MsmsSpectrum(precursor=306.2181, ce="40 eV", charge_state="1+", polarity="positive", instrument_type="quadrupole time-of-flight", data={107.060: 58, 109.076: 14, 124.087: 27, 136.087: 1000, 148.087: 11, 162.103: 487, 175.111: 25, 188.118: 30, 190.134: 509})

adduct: [M+H]+
formula: C17H27N3O2
smiles: c1(C)cc(C)nc(N2CCC(OCC3CCCCO3)CC2)n1
